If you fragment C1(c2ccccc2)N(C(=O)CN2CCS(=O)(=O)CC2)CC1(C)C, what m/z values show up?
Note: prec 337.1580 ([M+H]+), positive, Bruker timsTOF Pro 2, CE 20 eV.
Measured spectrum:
[
205.0650(999)
148.0432(616) [C5H10NO2S+]
337.1588(275)
145.1017(71) [C11H13+]
207.0625(63) [C10H11N2OS+]
193.0642(32)
150.0391(29)
]
Ion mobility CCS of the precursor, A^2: 179.4
